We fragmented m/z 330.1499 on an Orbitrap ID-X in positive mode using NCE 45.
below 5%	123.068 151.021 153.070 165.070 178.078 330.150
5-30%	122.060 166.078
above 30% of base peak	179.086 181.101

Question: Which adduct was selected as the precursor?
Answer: [M+H]+
Question: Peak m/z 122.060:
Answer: C7H8NO+
Question: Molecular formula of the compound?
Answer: C22H19NO2
Question: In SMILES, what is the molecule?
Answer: COc1ccc(NC(=O)C2(C)c3ccccc3-c3ccccc32)cc1
